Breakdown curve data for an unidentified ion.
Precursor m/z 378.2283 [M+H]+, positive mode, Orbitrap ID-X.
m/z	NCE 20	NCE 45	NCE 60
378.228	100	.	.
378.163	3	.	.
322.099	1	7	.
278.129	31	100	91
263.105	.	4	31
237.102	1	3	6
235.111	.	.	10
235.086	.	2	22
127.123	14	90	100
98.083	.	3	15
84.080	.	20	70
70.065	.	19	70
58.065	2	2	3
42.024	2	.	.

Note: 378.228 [C22H28N5O+] is the top peak at low CE, replaced by 127.123 [C7H15N2+] once the energy is high.
For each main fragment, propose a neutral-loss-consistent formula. 278.129 C17H16N3O+; 263.105 C16H13N3O+; 235.086 C15H11N2O+; 127.123 C7H15N2+; 98.083 C5H10N2+; 84.080 C5H10N+; 70.065 C4H8N+. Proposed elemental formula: C22H27N5O. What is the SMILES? COc1ccc(-c2nc(NCCN3CCN(C)CC3)c3ccccc3n2)cc1.
